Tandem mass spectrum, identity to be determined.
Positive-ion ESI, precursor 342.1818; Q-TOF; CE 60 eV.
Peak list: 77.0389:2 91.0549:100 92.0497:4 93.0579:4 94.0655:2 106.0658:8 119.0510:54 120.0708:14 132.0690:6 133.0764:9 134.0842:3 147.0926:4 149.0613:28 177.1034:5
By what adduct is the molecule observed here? [M+H]+
Write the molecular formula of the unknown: C19H23N3O3
Moieties: amide, methoxy, benzene ring, pyridine, morpholine
Resolved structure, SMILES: COCc1ccccc1C(=O)NCc1cccc(N2CCOCC2)n1
